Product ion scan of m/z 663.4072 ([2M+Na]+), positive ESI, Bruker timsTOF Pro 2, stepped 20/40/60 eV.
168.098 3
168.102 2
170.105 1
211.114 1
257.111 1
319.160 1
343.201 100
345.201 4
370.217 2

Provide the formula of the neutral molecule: C18H28N2O3
Present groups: alcohol; urea; benzene ring; piperidine
Structural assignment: Cc1cc(C)c(CNC(=O)N2CCCC(OCCO)C2)c(C)c1
